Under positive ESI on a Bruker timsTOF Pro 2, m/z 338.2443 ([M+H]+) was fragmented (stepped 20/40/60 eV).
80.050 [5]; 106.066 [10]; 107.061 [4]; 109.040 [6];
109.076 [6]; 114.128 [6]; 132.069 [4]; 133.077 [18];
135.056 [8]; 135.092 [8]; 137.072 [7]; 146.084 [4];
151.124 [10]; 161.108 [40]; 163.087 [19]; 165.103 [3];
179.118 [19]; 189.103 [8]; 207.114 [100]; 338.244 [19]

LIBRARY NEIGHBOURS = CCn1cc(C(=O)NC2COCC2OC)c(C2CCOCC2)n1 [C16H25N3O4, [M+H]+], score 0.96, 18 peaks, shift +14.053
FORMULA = C18H31N3O3
SMILES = CCC(NC(=O)c1cn(CC)nc1C1CCOCC1)C(O)C(C)C
NAME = 1-ethyl-N-(4-hydroxy-5-methylhexan-3-yl)-3-(oxan-4-yl)-1H-pyrazole-4-carboxamide
